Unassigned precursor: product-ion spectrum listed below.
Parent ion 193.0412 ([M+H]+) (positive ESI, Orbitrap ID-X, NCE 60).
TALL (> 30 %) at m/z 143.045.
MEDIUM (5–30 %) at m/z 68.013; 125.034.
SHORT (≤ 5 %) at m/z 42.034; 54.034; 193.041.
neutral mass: 192.0346
precursor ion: C6H7F2N2O3+
fragments: 143.045 C5H7N2O3+, 125.034 C5H5N2O2+
formula: C6H6F2N2O3
rdbe: 4
groups: carboxylic acid, pyrazole
smiles: Cn1nc(C(=O)O)cc1OC(F)F
